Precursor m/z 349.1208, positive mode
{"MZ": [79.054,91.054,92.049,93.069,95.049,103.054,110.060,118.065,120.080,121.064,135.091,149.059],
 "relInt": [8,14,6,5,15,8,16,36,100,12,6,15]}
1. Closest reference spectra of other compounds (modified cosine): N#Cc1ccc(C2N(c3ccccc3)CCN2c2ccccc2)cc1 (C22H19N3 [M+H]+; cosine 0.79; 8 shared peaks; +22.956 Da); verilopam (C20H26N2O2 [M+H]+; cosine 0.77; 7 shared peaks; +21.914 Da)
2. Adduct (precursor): [M+H]+
3. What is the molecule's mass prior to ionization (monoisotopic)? 348.1144
4. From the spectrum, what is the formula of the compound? C17H20N2O4S
5. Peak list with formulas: 149.059 C9H9O2+; 135.091 C8H11N2+; 121.064 C8H9O+; 120.080 C8H10N+; 118.065 C8H8N+; 103.054 C8H7+; 92.049 C6H6N+; 91.054 C7H7+
6. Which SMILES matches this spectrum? CCc1cccnc1CNS(=O)(=O)c1cc(C(=O)O)cc(C)c1C
7. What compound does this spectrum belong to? 3-{[(3-ethylpyridin-2-yl)methyl]sulfamoyl}-4,5-dimethylbenzoic acid
8. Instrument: Orbitrap ID-X
9. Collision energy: 60% (normalized)
